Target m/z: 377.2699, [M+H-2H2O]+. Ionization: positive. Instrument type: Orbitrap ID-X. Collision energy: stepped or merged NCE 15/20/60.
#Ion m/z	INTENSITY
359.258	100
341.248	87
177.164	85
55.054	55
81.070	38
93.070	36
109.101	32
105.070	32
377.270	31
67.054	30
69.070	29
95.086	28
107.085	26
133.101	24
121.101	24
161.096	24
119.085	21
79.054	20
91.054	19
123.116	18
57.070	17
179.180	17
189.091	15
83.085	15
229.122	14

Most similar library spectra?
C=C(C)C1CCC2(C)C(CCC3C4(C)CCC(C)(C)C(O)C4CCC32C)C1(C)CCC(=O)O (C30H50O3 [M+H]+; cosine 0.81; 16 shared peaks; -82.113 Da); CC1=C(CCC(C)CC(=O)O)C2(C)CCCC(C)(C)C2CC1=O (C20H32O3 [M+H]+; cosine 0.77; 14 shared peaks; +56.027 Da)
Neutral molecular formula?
C23H40O6
Which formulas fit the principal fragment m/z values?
359.258 C23H35O3+, 341.248 C23H33O2+, 177.164 C13H21+, 81.070 C6H9+, 55.054 C4H7+
What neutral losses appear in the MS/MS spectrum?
H2O (water) to 359.258, H4O2 (two waters) to 341.248
Identify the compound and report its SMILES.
CC(=CC(C)CC(CO)CC(C)CC(C)C(C)O)C=C(CC(C)C(=O)O)C(=O)O
Name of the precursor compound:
(2Z)-2-[(E)-11-hydroxy-6-(hydroxymethyl)-2,4,8,10-tetramethyldodec-2-enylidene]-4-methylpentanedioic acid
